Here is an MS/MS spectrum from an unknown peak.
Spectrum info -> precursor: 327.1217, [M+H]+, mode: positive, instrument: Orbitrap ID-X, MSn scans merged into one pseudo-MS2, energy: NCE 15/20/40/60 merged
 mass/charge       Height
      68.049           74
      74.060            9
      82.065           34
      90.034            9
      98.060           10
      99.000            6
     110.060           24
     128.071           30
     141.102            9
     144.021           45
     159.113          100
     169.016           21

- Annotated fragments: 169.016 C7H6ClN2O+; 159.113 C7H15N2O2+; 128.071 C6H10NO2+; 110.060 C6H8NO+; 98.060 C5H8NO+; 82.065 C5H8N+; 74.060 C3H8NO+; 68.049 C4H6N+
- Annotate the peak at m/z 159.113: C7H15N2O2+
- If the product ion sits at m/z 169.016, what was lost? C7H14N2O2
- What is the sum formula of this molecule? C14H19ClN4O3
- Index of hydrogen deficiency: 7
- Functional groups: amide; alcohol; urea; pyridine; pyrrolidine; aryl chloride
- What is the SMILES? CNC(=O)CC1CN(C(=O)NCc2ncccc2Cl)CC1O
